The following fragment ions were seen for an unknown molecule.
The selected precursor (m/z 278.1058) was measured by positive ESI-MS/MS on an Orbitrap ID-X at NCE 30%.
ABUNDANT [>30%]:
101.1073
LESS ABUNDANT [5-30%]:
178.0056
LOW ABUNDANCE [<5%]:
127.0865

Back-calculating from [M+H]+, 278.1058 - 1.0073 yields a neutral mass of 277.0985 Da.
Candidates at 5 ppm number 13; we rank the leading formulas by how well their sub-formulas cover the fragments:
C9H13F2N5O3 -0.4 ppm, 100%
C14H16ClN3O +1.2 ppm, 100%
C13H16N3O2P +1.8 ppm, 100%
C6H18Cl2FN7 +0.2 ppm, 98%
Fragment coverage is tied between C14H16ClN3O and C9H13F2N5O3; the assignment is C14H16ClN3O (+1.2 ppm, RDBE 8).
Peak-by-peak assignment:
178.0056 C9H5ClNO+, loss of C5H12N2
127.0865 C6H11N2O+, loss of C8H6ClN
101.1073 C5H13N2+, loss of C9H4ClNO
Likely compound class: Indolecarboxylic acids and derivatives
Best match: CN1CCN(C(=O)c2cc3cc(Cl)ccc3[nH]2)CC1 [C14H16ClN3O]
